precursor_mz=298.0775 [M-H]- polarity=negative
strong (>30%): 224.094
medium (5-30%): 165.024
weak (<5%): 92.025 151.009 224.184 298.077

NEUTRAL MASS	299.0841
CANDIDATE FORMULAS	C14H13N5OS (+2.3 ppm), C12H18N3O2PS (-3.2 ppm), C13H15ClFN3O2 (+3.7 ppm); 40 CHNOPSFCl formulas within 10 ppm
FORMULA	C14H13N5OS
PRECURSOR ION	C14H12N5OS-
SMILES	Cc1cccc(NC(=O)CSc2ncc(C#N)c(N)n2)c1
INSTRUMENT	Bruker timsTOF Pro 2
COLLISION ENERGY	20 eV
CCS	167.5
